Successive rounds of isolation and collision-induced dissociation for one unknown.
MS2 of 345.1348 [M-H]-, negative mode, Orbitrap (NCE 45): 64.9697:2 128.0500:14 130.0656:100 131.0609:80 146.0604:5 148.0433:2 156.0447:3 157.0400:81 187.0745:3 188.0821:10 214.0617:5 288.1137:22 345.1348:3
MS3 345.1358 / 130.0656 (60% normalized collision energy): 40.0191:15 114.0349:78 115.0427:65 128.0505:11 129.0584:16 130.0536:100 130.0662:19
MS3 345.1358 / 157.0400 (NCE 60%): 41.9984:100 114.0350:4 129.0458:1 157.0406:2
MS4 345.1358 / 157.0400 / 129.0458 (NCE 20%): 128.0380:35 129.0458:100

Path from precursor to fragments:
C20H17N4O2-, minus C11H9N3O2 gives C9H8N-
C20H17N4O2-, minus C11H12N2O gives C9H5N2O-, minus CO gives C8H5N2-
1. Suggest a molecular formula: C20H18N4O2
2. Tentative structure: CNC(=O)c1cc2cc(NC(=O)Cc3c[nH]c4ccccc34)ccc2[nH]1
